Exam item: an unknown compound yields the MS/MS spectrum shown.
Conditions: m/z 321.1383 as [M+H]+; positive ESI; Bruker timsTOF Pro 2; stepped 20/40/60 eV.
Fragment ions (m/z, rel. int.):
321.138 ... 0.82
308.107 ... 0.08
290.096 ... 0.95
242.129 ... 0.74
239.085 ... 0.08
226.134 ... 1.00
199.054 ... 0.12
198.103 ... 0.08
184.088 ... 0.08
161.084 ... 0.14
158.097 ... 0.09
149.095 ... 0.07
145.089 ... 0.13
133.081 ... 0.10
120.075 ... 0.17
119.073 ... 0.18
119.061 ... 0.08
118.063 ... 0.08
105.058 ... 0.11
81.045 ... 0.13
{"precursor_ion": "C15H21N4O2S+", "formula": "C15H20N4O2S", "rdbe": "8", "smiles": "CNS(=O)(=O)c1ccc(N2CCCC(c3ccn[nH]3)C2)cc1"}
